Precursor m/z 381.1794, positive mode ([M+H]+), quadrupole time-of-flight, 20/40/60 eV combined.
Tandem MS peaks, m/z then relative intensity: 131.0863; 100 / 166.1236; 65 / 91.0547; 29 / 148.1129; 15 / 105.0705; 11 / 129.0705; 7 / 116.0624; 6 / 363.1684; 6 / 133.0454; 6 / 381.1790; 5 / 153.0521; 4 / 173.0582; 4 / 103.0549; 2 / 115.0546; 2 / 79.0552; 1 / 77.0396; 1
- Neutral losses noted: H2O (water) to 363.1684
- Chemical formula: C20H23F3N2O2
- Structure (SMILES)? CC(NC(=O)NCC(O)CCc1ccccc1)c1ccc(C(F)(F)F)cc1
- Name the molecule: 3-(2-hydroxy-4-phenylbutyl)-1-{1-[4-(trifluoromethyl)phenyl]ethyl}urea
